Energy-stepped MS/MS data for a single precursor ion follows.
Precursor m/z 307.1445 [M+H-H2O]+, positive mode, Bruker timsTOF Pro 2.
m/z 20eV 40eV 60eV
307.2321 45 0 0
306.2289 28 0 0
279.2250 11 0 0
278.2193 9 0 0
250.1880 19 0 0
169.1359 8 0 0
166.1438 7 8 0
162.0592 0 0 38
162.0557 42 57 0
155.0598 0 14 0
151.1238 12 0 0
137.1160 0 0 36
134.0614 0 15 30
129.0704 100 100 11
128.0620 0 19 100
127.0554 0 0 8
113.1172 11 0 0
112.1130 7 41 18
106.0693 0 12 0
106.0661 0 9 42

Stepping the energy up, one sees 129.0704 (C10H9+) lose its lead to 128.0620 (C10H8+).
Fragments: 162.0557 C9H8NO2+; 155.0598 C10H7N2+; 134.0614 C8H8NO+; 129.0704 C10H9+; 128.0620 C10H8+; 106.0661 C7H8N+
Formula: C19H20N2O3
Smiles: c1ccc2c(c1)CC(O)(CNC(=O)c1cccc(C(=O)NC)c1)C2
Name: N1-[(2-hydroxy-2,3-dihydro-1H-inden-2-yl)methyl]-N3-methylbenzene-1,3-dicarboxamide
